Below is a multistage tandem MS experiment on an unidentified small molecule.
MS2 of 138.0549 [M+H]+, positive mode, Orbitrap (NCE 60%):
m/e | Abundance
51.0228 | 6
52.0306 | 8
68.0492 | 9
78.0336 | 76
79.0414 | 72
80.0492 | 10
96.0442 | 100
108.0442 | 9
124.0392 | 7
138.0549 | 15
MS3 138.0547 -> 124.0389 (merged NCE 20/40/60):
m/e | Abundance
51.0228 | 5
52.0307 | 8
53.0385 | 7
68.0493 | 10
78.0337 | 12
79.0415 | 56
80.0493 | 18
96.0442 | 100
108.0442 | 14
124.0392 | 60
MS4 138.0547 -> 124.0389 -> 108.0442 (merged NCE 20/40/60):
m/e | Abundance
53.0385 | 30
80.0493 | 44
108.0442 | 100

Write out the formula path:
C7H8NO2+ -(CH2)-> C6H6NO2+ -(O)-> C6H6NO+
Proposed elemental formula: C7H7NO2. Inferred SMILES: COC(=O)c1cccnc1. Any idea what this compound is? Methyl nicotinate. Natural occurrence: Annona muricata.
